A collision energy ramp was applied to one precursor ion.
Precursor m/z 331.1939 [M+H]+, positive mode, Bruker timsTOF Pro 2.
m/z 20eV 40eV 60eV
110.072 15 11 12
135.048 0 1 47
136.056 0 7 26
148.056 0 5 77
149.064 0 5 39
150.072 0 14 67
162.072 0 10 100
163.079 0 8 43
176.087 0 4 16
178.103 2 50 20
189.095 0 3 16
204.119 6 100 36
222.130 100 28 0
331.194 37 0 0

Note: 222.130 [C13H17FNO+] is the top peak at low CE, replaced by 162.072 [C10H9FN+] once the energy is high.
What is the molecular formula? C18H23FN4O
Canonical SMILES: Cc1nccc(NC(C)c2cc(F)ccc2N2CCC(O)CC2)n1
